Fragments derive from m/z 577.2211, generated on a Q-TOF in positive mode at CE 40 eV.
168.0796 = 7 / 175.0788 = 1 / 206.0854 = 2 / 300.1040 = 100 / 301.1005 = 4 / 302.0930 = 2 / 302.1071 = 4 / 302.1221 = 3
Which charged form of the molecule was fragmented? [2M+Na]+
Exact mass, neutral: 277.1148
Predicted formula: C12H20FNO3S
Annotation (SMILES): O=C(CS(=O)(=O)C1CCCC1)NC1CC(CF)C1
